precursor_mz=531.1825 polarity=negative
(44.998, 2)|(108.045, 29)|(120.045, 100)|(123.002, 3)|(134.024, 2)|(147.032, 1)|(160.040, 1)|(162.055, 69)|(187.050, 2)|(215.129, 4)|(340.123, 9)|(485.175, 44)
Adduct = [M+HCOO]-
Candidate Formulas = C26H26N6O2S (+1.0 ppm), C12H32F2N8O6S2 (-2.3 ppm), C17H27ClN10O5 (-2.4 ppm), C16H34Cl2F2N4O6 (+4.0 ppm), C17H26N8O9 (+4.2 ppm); 154 CHNOPSFCl formulas within 5 ppm
Formula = C26H26N6O2S
Neutral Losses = CH2O2 (formic acid from the adduct) to 485.175
Groups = amide; tertiary amine; aniline nitrogen; benzene ring; piperazine; thiophene; pyrimidine
Name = Olmutinib
Smiles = C=CC(=O)Nc1cccc(Oc2nc(Nc3ccc(N4CCN(C)CC4)cc3)nc3ccsc23)c1
Instrument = Orbitrap ID-X
Collision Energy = stepped or merged NCE 15/20/60
